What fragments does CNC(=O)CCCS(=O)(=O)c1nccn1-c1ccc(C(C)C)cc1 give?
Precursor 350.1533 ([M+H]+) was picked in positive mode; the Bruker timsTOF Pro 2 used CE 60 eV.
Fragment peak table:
91.055:2[C7H7+] 100.076:52[C5H10NO+] 116.050:5 118.066:6 132.045:2 133.052:2 144.045:5 144.068:11[C9H8N2+] 145.075:10[C9H9N2+] 171.056:10 171.092:100[C11H11N2+] 172.100:55[C11H12N2+] 187.124:42[C12H15N2+] 211.123:6 239.118:2
CCS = 185.1
